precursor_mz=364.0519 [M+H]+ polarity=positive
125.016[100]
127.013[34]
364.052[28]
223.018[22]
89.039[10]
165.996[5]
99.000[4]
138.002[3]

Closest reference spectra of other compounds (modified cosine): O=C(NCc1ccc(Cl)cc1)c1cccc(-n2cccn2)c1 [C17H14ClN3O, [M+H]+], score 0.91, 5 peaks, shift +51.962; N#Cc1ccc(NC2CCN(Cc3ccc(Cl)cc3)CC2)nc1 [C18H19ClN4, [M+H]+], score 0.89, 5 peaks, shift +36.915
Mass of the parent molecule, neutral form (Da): 363.0444
What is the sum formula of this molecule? C16H14ClN3O3S
Precursor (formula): C16H15ClN3O3S+
Annotate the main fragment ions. 223.018 C9H7N2O3S+, 125.016 C7H6Cl+, 89.039 C7H5+
Functional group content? amide, benzene ring, thiophene, pyrimidine, aryl chloride
Top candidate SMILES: c1ccc(Cl)c(CNC(=O)c2cc3c(=O)n(C)c(=O)n(C)c3s2)c1
Instrument: Bruker timsTOF Pro 2
Which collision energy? stepped 20/40/60 eV
Collision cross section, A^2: 183.8
